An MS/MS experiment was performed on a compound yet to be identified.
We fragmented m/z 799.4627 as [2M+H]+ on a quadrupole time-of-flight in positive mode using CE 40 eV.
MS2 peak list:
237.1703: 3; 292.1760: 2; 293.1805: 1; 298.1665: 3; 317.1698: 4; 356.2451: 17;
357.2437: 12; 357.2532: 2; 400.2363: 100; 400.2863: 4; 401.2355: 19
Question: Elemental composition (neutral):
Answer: C21H29N5O3
Question: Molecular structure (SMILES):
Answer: CC(C)(C)C(=O)N1CCC(c2n[nH]c(CNC(=O)OCc3ccccc3)n2)CC1
